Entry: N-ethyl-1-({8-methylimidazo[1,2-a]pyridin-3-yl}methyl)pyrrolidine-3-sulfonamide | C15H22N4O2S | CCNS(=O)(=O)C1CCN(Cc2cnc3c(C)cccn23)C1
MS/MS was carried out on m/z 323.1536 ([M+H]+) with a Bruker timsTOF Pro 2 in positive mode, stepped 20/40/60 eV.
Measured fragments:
**Strong (>30%)** 133.077,323.155
**Medium (5-30%)** 82.065,84.081,92.050,145.077,146.084,191.086
**Weak (<5%)** 148.043,174.103
Collision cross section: 172.0
